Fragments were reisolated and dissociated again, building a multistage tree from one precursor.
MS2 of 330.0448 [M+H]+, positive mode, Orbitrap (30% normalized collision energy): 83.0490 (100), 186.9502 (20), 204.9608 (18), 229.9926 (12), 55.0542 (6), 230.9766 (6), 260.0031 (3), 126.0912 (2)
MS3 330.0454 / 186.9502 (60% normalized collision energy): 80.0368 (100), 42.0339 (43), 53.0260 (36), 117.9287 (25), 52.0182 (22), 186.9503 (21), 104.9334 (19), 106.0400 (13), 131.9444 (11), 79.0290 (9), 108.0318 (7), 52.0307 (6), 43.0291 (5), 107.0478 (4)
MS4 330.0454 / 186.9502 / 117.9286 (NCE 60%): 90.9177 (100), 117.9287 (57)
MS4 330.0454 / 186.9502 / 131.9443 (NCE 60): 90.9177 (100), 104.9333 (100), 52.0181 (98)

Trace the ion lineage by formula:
C12H17BrN3O3+, minus C7H13NO2 gives C5H4BrN2O+, minus C2HNO gives C3H3BrN+
{"formula": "C12H16BrN3O3", "smiles": "Cn1cc(Br)c(C(=O)N2CCOC3(CCOC3)C2)n1"}
